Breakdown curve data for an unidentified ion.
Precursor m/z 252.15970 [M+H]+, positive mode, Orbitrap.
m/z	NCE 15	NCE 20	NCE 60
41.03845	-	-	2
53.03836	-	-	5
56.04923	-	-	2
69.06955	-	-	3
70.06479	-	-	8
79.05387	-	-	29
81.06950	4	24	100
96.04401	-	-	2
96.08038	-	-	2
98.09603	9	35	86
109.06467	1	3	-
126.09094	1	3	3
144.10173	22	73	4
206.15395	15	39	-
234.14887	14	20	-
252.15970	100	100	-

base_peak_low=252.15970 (C14H22NO3+); base_peak_high=81.06950 (C6H9+)
- Identify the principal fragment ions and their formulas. 234.14887 C14H20NO2+; 206.15395 C13H20NO+; 144.10173 C7H14NO2+; 98.09603 C6H12N+; 81.06950 C6H9+; 79.05387 C6H7+
- Formula: C14H21NO3
- Give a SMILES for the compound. CC1(C(=O)O)CCCN(C(=O)C2CC=CCC2)C1
- Proper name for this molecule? 1-(cyclohex-3-ene-1-carbonyl)-3-methylpiperidine-3-carboxylic acid
